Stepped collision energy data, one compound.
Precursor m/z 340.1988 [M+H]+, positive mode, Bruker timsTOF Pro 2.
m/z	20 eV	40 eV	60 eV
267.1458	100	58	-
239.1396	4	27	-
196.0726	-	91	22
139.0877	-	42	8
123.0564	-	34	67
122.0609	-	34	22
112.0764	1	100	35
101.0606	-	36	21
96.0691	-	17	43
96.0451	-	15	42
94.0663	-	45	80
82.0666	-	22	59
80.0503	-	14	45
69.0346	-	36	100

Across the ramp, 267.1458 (C12H19N4O3+) is the base peak at the low end and 69.0346 (C4H5O+) at the high end.
Question: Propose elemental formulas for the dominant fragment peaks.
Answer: 267.1458 C12H19N4O3+, 196.0726 C8H10N3O3+, 139.0877 C7H11N2O+, 123.0564 C6H7N2O+, 112.0764 C6H10NO+, 101.0606 C5H9O2+, 96.0691 C5H8N2+, 96.0451 C5H6NO+
Question: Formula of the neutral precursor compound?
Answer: C15H25N5O4
Question: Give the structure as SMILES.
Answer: N(CC)C(=O)C(NC(=O)c1cn(C2COCC2OC)nn1)C(C)C
